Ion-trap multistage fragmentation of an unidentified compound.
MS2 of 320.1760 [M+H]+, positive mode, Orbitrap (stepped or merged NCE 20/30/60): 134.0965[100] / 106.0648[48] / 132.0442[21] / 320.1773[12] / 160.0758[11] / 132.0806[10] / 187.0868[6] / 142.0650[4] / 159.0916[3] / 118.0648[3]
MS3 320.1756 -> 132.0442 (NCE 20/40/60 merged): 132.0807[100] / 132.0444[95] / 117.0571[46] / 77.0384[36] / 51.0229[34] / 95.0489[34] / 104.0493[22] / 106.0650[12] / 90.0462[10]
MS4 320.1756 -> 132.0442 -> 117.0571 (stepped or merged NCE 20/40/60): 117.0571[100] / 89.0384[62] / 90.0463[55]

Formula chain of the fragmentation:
C20H22N3O+ -(C12H16N2)-> C8H6NO+
Which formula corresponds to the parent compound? C20H21N3O. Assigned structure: c12ccccc1c(NC(=O)N1CCCc3ccccc31)cn2CC.
